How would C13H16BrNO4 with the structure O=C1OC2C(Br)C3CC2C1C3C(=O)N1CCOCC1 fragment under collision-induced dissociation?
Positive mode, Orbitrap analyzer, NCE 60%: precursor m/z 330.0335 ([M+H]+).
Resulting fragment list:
| m/z | rel. int. | ion |
|---|---|---|
| 42.0337 | 2 | C2H4N+ |
| 44.0493 | 3 | C2H6N+ |
| 57.0696 | 6 | C4H9+ |
| 70.0647 | 15 | C4H8N+ |
| 79.0540 | 2 | C6H7+ |
| 88.0753 | 53 | C4H10NO+ |
| 91.0538 | 100 | C7H7+ |
| 92.0616 | 15 | C7H8+ |
| 114.0545 | 3 | C5H8NO2+ |
| 168.0652 | 23 | C8H10NO3+ |
| 170.9801 | 9 | C7H8Br+ |
| 330.0330 | 6 | C13H17BrNO4+ |
